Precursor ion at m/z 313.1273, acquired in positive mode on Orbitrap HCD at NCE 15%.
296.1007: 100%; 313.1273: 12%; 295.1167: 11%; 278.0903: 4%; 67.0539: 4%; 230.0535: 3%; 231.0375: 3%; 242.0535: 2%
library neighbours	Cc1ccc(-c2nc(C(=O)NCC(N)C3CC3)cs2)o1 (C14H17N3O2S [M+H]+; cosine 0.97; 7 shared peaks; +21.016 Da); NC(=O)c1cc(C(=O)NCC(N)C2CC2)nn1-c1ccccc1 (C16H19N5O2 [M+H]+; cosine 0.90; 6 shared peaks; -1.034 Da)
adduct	[M+H]+
formula	C14H15F3N4O
fragments	296.1007 C14H13F3N3O+; 295.1167 C14H14F3N4+; 278.0903 C14H11F3N3+
groups	amide; primary amine; pyridine; imidazole; trifluoromethyl
smiles	NC(CNC(=O)c1cccn2cc(C(F)(F)F)nc12)C1CC1
